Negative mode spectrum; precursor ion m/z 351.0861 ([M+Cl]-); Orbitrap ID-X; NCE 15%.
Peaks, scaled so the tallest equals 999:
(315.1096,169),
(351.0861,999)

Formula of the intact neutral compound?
C13H18F2N4OS
Formula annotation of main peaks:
315.1096 C13H17F2N4OS-
What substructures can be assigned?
amide
Putative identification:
4,4-Difluoro-N-[1-(5-methyl-1,3,4-thiadiazol-2-yl)azetidin-3-yl]cyclohexane-1-carboxamide
Which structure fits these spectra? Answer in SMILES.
Cc1nnc(N2CC(NC(=O)C3CCC(F)(F)CC3)C2)s1
